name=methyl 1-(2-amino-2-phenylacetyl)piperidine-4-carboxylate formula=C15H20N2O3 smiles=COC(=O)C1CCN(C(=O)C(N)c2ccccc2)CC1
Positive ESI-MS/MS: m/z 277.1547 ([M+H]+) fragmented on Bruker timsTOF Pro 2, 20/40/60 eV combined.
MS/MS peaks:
232.1342(100); 106.0657(17); 91.0547(13); 144.1026(6); 79.0552(5); 82.0661(4); 142.0868(3); 260.1286(3); 277.1552(2); 118.0657(2)
Collision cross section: 163.9
